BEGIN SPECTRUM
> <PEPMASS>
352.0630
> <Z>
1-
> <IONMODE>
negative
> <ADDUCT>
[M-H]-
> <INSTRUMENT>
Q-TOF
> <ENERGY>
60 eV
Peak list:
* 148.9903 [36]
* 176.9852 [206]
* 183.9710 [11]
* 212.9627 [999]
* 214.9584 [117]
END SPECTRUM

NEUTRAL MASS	353.0698
FORMULA	C16H17Cl2N3O2
PRECURSOR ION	C16H16Cl2N3O2-
FRAGMENTS	212.9627 C8H3Cl2N2O-; 176.9852 C8H2ClN2O-; 148.9903 C7H2ClN2-
RDBE	9
SMILES	O=C(Cn1cnc2c(Cl)cc(Cl)cc2c1=O)NC1CCCCC1
